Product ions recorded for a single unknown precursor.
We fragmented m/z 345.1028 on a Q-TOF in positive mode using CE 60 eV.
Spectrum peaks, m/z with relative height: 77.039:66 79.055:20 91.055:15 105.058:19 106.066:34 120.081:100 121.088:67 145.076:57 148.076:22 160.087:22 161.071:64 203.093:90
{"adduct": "[M+H]+", "formula": "C16H16N4O3S", "smiles": "CN(C)c1cccc(-c2nnc(NS(=O)(=O)c3ccccc3)o2)c1"}
